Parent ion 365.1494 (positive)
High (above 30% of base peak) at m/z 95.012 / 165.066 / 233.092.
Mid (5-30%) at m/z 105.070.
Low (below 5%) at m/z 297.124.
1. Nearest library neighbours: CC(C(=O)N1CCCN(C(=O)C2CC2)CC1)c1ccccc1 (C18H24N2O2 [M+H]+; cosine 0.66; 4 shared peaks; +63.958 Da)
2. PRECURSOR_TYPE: [M+H]+
3. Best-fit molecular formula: C21H20N2O4
4. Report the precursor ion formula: C21H21N2O4+
5. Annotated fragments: 297.124 C17H17N2O3+, 233.092 C12H13N2O3+, 165.066 C8H9N2O2+, 105.070 C8H9+, 95.012 C5H3O2+
6. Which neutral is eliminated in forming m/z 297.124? C4H4O
7. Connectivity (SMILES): COc1ccc(NC(=O)CCc2ccccc2)cc1NC(=O)c1ccco1
8. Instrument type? Orbitrap ID-X
9. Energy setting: NCE 30%
